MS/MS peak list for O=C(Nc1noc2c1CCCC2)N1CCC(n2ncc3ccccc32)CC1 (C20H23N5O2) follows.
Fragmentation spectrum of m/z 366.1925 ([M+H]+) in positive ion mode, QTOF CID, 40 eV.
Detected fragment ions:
big peaks: [84.082 [C5H10N+]	165.067 [C8H9N2O2+]	202.134 [C12H16N3+]]
mid-size peaks: [94.066 [C6H8N+]	119.061 [C7H7N2+]	200.083 [C11H10N3O+]	228.114 [C13H14N3O+]]
small peaks: [67.055 [C5H7+]	122.061 [C7H8NO+]	123.056 [C6H7N2O+]	137.072 [C7H9N2O+]	185.108 [C12H13N2+]]
CCS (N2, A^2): 188.8
